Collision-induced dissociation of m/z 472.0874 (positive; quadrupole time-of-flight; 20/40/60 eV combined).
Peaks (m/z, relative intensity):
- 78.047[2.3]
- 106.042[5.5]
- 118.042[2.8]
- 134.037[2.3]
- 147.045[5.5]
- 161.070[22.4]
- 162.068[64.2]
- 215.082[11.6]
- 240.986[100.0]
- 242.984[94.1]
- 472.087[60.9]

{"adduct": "[M+H]+", "formula": "C22H22BrN3O4", "smiles": "Cc1cccc2c(=O)n(CCC(=O)NC(C)c3cc4c(cc3Br)OCCO4)cnc12"}
